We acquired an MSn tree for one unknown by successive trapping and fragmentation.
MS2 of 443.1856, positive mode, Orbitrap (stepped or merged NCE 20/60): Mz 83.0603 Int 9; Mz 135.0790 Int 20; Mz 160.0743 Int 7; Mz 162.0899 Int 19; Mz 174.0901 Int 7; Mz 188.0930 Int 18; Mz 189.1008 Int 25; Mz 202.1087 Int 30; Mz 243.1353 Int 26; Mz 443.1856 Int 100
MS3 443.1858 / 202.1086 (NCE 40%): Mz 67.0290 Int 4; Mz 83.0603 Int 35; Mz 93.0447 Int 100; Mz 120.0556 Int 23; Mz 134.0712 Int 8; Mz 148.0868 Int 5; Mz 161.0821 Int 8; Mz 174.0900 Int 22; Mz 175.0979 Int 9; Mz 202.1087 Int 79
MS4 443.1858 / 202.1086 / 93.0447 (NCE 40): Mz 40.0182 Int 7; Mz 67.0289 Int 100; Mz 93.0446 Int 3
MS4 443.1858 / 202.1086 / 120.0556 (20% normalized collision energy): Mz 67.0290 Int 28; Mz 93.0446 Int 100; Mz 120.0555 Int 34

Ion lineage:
C21H27N6O3S+, minus C11H15NO3S gives C10H12N5+, minus C4H6N2 gives C6H6N3+
{"adduct": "[M+H]+", "formula": "C21H26N6O3S", "smiles": "C1CN(S(=O)(=O)c2cc(OC)c(C)cc2C)CCN1c1cc(-n2ccnc2C)ncn1"}
